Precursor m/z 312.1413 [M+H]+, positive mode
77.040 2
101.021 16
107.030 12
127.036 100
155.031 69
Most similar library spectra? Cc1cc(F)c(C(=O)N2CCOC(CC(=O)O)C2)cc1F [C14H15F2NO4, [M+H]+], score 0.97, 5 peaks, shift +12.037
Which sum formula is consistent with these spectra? C16H19F2NO3
Identify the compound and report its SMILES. Cc1cc(F)c(C(=O)N2CCCC(CCC(=O)O)C2)cc1F
Proper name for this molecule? 3-[1-(2,5-difluoro-4-methylbenzoyl)piperidin-3-yl]propanoic acid
Instrument: Bruker timsTOF Pro 2
CE: 60 eV
CCS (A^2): 167.1
